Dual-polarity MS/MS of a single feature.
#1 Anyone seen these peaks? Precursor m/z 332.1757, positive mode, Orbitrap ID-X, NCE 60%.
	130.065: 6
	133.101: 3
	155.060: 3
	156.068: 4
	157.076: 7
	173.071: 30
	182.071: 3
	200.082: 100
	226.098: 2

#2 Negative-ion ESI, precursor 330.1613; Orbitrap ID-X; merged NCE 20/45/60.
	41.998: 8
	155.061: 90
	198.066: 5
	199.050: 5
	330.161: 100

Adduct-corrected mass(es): 331.1684 from 332.1757 as [M+H]+, 331.1686 from 330.1613 as [M-H]-.
Formula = C21H21N3O
Fragments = from the [M+H]+ precursor, 200.082 C11H10N3O+; 157.076 C10H9N2+; 156.068 C10H8N2+; 155.060 C10H7N2+; 130.065 C9H8N+
Smiles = Cc1ccc(C(C)NC(=O)c2ccc(-c3cccnc3)nc2)c(C)c1
